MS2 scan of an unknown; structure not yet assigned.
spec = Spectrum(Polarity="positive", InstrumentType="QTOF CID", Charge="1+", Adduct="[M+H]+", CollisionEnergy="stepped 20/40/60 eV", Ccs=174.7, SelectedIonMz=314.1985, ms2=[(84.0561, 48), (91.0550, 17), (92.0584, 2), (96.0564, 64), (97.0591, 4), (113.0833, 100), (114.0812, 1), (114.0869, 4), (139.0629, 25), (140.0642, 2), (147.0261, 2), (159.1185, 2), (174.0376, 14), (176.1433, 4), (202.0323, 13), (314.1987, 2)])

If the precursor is [M+H]+, then M = 314.1985 - 1.0073 = 313.1912 Da.
At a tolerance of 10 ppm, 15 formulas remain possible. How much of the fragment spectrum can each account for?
C14H24FN5O2 -0.6 ppm, 88%
C15H28N3O2P -2.2 ppm, 88%
C17H23N5O +3.1 ppm, 88%
C14H27N5OS -7.7 ppm, 87%
Result: C17H23N5O (+3.1 ppm, RDBE 9). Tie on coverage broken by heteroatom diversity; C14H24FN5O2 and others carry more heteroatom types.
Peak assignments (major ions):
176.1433 C12H18N+, loss of C5H6N4O
139.0629 C5H7N4O+, loss of C12H17N
113.0833 C4H9N4+, loss of C13H15NO
96.0564 C4H6N3+, loss of C13H18N2O
91.0550 C7H7+, loss of C10H17N5O; benzyl/tropylium
84.0561 C3H6N3+, loss of C14H18N2O
These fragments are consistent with 3-[(1-benzylcyclobutyl)methyl]-1-[(1-methyl-1H-1,2,4-triazol-5-yl)methyl]urea, C17H23N5O (C1CCC1(CNC(=O)NCc1ncnn1C)Cc1ccccc1).
Similar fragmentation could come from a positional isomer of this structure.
